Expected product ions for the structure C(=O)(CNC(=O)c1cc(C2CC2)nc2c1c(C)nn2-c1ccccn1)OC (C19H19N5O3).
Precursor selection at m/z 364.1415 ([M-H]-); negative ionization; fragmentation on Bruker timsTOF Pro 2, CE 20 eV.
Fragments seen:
98.996 7 C3HNO3-
114.019 19 C4H4NO3-
114.024 3
249.115 30 C15H13N4-
288.126 23 C17H14N5-
332.116 100 C18H14N5O2-
364.142 60 C19H18N5O3-
